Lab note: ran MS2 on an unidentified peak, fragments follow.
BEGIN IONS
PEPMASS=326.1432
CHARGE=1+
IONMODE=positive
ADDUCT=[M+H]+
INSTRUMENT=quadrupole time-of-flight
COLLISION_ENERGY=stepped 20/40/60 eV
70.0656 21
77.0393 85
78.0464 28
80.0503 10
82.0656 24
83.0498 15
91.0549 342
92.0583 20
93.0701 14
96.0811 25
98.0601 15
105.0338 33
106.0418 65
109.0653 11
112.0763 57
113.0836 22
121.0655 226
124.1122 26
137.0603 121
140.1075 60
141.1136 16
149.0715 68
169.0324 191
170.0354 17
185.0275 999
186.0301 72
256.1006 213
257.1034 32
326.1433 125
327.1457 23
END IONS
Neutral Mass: 325.1348
Precursor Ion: C16H24NO4S+
Fragments: 185.0275 C8H9O3S+, 121.0655 C8H9O+, 91.0549 C7H7+
Diagnostic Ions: 77.0393 = phenyl
Formula: C16H23NO4S
Rdbe: 6
Groups: methoxy; sulfonamide; benzene ring
Smiles: COc1ccc(S(=O)(=O)N(CC2CCOC2)C2CC2)cc1C
